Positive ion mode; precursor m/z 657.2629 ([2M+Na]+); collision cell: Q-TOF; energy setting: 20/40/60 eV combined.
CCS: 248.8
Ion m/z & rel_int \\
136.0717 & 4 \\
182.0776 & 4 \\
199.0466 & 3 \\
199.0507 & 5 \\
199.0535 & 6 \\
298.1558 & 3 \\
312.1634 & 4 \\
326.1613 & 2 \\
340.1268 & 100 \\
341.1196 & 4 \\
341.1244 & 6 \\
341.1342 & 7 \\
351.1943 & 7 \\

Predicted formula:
C16H19N3O4
Can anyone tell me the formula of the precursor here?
C32H38N6NaO8+
Formula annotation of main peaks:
340.1268 C16H19N3NaO4+, 199.0507 C11H7N2O2+
Does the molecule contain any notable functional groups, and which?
carboxylic acid, amide, pyridine, pyrazole
Suggested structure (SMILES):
O=C(O)CN(C(=O)Cc1cnn2ccccc12)C1CCOCC1
